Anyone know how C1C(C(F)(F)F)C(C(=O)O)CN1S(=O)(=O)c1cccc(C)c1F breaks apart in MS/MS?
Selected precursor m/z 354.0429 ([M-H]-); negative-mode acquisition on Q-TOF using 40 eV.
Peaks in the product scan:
mz | abundance | label
--- | --- | ---
77.966 | 12 | NO2S-
109.046 | 100 | C4H7F2O-
120.046 | 20 | 
168.013 | 48 | C7H6NO2S-
173.008 | 42 | C7H6FO2S-
180.013 | 31 | 
188.019 | 48 | C7H7FNO2S-
200.019 | 57 | C8H7FNO2S-
CCS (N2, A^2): 164.4
